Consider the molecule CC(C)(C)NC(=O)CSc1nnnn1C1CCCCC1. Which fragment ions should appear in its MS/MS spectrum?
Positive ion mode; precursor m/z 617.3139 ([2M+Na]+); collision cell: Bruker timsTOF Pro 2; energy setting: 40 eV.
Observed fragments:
168.0459; 3 <C6H11NNaOS+>
169.0535; 4 <C6H9N4S+>
210.0666; 3
292.1457; 11
320.1520; 100 <C13H23N5NaOS+>
Collision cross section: 256.8
